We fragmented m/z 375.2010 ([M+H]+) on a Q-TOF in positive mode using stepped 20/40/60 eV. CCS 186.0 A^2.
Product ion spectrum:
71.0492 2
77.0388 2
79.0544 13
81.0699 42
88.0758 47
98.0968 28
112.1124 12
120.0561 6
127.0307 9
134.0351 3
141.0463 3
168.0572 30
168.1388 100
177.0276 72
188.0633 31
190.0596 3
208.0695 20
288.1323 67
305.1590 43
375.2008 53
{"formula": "C17H25F3N4O2", "smiles": "CCCC(=O)NC1CCC(N(C)C(=O)c2cnn(C)c2C(F)(F)F)CC1", "name": "N-(4-butanamidocyclohexyl)-N,1-dimethyl-5-(trifluoromethyl)-1H-pyrazole-4-carboxamide"}
